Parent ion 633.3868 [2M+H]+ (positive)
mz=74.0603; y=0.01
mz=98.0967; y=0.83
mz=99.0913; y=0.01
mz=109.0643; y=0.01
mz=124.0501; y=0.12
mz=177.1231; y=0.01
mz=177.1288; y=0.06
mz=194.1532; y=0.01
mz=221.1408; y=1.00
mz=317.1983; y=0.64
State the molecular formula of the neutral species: C17H24N4O2
Can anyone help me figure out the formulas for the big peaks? 317.1983 C17H25N4O2+; 221.1408 C11H17N4O+; 177.1288 C12H17O+; 124.0501 C5H6N3O+; 98.0967 C6H12N+
Enter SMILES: CCc1ccc(C2CC(C)CCN2C(=O)Nc2cnn(C)c2)o1
Instrument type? Bruker timsTOF Pro 2
Collision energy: 20/40/60 eV combined
CCS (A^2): 266.6
